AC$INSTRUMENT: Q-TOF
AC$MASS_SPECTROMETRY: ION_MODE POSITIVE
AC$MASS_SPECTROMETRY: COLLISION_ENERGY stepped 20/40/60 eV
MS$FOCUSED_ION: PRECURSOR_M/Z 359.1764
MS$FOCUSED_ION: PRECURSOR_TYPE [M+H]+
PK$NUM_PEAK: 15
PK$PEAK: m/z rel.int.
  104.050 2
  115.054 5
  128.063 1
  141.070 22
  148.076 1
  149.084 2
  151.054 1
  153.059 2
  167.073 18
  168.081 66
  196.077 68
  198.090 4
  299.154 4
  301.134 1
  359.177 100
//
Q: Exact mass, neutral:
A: 358.1681
Q: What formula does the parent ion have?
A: C23H23N2O2+
Q: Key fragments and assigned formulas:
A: 196.077 C13H10NO+; 168.081 C12H10N+; 167.073 C12H9N+
Q: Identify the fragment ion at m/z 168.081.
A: C12H10N+
Q: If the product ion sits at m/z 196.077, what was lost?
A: C10H13NO
Q: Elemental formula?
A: C23H22N2O2
Q: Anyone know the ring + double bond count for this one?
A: 14
Q: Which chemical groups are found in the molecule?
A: amide, methoxy, benzene ring, pyridine
Q: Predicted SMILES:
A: COc1cccc2c1N(C(=O)c1ccc(-c3ccccc3)nc1C)CCC2
